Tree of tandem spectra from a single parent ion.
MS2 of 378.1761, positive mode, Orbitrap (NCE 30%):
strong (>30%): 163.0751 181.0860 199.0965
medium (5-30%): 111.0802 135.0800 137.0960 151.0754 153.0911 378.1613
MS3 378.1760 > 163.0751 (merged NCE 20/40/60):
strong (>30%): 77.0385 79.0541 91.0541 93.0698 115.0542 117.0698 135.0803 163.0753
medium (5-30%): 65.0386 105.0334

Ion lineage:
C16H28NO9+ -(C6H17NO7)-> C10H11O2+
Q: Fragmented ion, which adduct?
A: [M+NH4]+
Q: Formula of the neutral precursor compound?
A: C16H24O9
Q: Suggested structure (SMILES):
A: CC1CCC2C(C(=O)O)=COC(OC3OC(CO)C(O)C(O)C3O)C12
Q: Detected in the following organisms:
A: Argylia radiata, Nepeta cataria, Pedicularis verticillata and others
